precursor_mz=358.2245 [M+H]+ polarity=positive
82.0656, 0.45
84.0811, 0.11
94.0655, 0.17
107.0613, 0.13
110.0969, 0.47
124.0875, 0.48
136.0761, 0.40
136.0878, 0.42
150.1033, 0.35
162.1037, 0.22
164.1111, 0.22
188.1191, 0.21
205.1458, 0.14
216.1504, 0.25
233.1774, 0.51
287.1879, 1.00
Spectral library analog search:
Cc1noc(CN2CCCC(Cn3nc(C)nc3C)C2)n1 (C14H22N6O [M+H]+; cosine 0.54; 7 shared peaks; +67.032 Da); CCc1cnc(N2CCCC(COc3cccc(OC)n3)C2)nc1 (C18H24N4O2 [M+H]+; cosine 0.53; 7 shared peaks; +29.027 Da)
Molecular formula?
C19H27N5O2
Q: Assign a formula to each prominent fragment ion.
287.1879 C16H23N4O+, 233.1774 C13H21N4+, 150.1033 C8H12N3+, 136.0878 C7H10N3+, 136.0761 C8H10NO+, 124.0875 C6H10N3+, 110.0969 C7H12N+, 82.0656 C5H8N+
Known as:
1-{3-[3-(2,6-dimethylpyrimidin-4-yl)-3,9-diazabicyclo[4.2.1]nonane-9-carbonyl]azetidin-1-yl}ethan-1-one
Can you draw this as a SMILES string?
C1CC2CCC(CN1c1cc(C)nc(C)n1)N2C(=O)C1CN(C(C)=O)C1
Instrument:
Bruker timsTOF Pro 2
CE:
60 eV
Collision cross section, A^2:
174.1
